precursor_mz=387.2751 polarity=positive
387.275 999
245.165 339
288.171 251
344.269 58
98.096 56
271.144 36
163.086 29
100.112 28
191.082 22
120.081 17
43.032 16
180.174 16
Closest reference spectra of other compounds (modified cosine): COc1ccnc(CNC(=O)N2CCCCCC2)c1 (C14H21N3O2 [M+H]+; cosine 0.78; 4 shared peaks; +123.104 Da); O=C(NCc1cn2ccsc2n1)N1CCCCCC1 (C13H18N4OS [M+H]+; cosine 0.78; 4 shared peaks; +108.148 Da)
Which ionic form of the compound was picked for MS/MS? [M+H]+
Monoisotopic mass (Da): 386.2682
Possible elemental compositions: C22H34N4O2 (-0.9 ppm), C17H35ClN8 (+1.3 ppm), C17H34F4N4O (+2.5 ppm), C21H38O6 (+2.5 ppm); 13 CHNOPSFCl formulas within 5 ppm
Molecular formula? C22H34N4O2
Composition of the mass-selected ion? C22H35N4O2+
From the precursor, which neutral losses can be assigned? CHNO (isocyanic acid) to 344.269
Moieties: amide, tertiary amine, urea, benzene ring, piperidine
Tentative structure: CC1CCN(C2CCC(NC(=O)C(Cc3ccccc3)NC(N)=O)CC2)CC1
Instrument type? Orbitrap ID-X
Energy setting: NCE 20
